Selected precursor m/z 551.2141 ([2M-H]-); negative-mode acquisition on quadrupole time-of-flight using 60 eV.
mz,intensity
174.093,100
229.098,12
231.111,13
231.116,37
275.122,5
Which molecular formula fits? C14H16N2O4. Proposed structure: CCC(=O)N1CCc2cc(C(=O)NCC(=O)O)ccc21.
